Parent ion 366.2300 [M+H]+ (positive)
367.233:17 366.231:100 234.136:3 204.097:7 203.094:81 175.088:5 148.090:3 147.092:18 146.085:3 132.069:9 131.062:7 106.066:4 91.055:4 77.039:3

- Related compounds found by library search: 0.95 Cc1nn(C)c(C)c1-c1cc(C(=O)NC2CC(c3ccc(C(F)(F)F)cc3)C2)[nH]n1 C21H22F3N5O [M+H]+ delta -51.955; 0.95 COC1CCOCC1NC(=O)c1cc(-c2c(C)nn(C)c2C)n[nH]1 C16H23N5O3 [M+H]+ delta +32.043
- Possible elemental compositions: C21H27N5O (+3.2 ppm), C16H33FN3O3P (-4.5 ppm), C18H37ClNO2P (-6.4 ppm); 24 CHNOPSFCl formulas within 10 ppm
- Identify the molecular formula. C21H27N5O
- Putative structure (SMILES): Cc1nn(C)c(C)c1-c1cc(C(=O)N(C)C(c2ccccc2)C(C)C)[nH]n1
- Instrument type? Bruker timsTOF Pro 2
- Collision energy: stepped 20/40/60 eV
- CCS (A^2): 202.3
